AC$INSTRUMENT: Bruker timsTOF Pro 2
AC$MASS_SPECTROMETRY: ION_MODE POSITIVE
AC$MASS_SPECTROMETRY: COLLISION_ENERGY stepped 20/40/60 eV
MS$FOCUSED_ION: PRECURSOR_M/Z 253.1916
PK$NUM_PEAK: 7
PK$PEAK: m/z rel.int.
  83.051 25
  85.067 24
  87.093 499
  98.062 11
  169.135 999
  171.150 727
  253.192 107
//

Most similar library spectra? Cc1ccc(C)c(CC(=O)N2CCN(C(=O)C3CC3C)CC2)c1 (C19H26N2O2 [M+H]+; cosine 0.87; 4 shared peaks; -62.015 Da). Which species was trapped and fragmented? [M+H]+. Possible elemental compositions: C14H24N2O2 (+2.2 ppm), C11H25FN2O3 (-2.4 ppm), C7H21FN8O (+8.3 ppm); 5 CHNOPSFCl formulas within 10 ppm. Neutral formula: C14H24N2O2. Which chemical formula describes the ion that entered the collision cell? C14H25N2O2+. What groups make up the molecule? amide, piperazine. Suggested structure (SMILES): CC(C)CC(=O)N1CCN(C(=O)C2CCC2)CC1.
